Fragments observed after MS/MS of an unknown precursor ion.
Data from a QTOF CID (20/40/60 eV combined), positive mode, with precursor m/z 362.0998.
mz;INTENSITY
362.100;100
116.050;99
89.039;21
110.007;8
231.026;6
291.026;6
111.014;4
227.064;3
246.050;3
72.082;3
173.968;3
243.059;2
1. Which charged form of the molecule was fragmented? [M+H]+
2. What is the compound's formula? C17H19N3O2S2
3. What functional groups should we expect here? nitrile, sulfonamide, thioether, benzene ring, pyridine
4. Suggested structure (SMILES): CCN(CC)S(=O)(=O)c1ccc(SCc2cccc(C#N)c2)nc1
